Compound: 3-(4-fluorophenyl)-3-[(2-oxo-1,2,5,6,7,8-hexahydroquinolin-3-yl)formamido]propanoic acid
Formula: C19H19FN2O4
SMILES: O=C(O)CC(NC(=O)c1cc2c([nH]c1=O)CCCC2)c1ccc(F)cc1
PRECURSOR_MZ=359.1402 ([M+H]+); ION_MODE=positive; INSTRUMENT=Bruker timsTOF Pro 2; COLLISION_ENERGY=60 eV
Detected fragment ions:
#ProductMz;I;annotation
176.071;999;C10H10NO2+
97.045;384;C6H6F+
125.040;221;
77.039;110;C6H5+
93.070;108;
120.081;107;C8H10N+
148.076;106;C9H10NO+
103.054;73;C8H7+
